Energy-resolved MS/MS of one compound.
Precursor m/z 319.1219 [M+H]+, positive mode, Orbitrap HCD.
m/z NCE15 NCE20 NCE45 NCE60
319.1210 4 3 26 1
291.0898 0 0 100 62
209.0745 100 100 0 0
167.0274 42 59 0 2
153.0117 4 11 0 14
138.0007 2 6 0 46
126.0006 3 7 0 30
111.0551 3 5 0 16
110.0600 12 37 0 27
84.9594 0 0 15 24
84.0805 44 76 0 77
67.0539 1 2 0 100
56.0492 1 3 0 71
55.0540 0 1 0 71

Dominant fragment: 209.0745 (C10H13N2OS+) at low energy, 67.0539 (C5H7+) at high energy.
FRAGMENTS	291.0898 C13H15N4O2S+, 209.0745 C10H13N2OS+, 167.0274 C7H7N2OS+, 153.0117 C6H5N2OS+, 138.0007 C6H4NOS+, 126.0006 C5H4NOS+, 111.0551 C5H7N2O+, 110.0600 C6H8NO+
FORMULA	C15H18N4O2S
SMILES	Cc1ccc(OC2CCN(C(=O)Nc3cccs3)CC2)nn1
